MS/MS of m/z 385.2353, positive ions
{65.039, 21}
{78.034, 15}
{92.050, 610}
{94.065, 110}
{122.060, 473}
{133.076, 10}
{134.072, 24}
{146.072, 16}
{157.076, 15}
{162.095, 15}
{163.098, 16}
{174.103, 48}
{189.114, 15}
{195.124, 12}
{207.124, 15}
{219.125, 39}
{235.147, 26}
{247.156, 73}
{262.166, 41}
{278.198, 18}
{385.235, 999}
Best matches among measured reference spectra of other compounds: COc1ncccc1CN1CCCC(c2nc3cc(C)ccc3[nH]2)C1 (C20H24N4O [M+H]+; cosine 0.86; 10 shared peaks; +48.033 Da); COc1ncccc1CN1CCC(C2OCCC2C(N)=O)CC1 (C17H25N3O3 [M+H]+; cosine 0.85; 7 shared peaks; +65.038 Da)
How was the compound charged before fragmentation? [M+H]+
Formula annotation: C20H28N6O2
Precursor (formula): C20H29N6O2+
Peak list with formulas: 262.166 C13H20N5O+; 247.156 C13H19N4O+; 219.125 C11H15N4O+; 174.103 C10H12N3+; 122.060 C7H8NO+; 94.065 C6H8N+; 92.050 C6H6N+
Notes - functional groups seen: amide, methoxy, secondary amine, pyridine, pyrrolidine, pyrimidine
Please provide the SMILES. COc1ncccc1CNC1CCN(c2nc(C(=O)N(C)C)nc(C)c2C)C1
Q: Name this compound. 4-[(3R)-3-{[(2-methoxypyridin-3-yl)methyl]amino}pyrrolidin-1-yl]-N,N,5,6-tetramethylpyrimidine-2-carboxamide
MS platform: Bruker timsTOF Pro 2
Which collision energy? 20/40/60 eV combined
Collision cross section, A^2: 193.1
